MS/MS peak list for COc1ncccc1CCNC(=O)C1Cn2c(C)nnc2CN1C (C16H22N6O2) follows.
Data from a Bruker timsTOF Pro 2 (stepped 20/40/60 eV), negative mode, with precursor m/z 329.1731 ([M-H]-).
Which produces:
+++, >30%:
297.1478 [C15H17N6O-]; 95.0492; 107.0372 [C4H3N4-]; 329.1730 [C16H21N6O2-]; 123.0675 [C5H7N4-]; 151.0984 [C7H11N4-]; 119.0614 [C7H7N2-]; 202.0975 [C11H12N3O-]
++, 5-30%:
125.0827 [C5H9N4-]; 177.0782 [C8H9N4O-]
+, <5%:
117.0479 [C7H5N2-]; 162.0533
Collision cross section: 180.7
